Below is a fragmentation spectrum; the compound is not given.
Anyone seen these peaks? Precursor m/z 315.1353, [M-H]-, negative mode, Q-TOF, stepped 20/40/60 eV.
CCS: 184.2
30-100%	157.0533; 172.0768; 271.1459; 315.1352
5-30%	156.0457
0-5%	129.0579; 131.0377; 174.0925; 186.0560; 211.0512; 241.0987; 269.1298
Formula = C17H20N2O4
Groups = carboxylic acid; amide; methoxy; benzene ring; pyridine
Smiles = COc1ccc2cc(C(=O)NC(C(=O)O)C(C)C)c(C)nc2c1
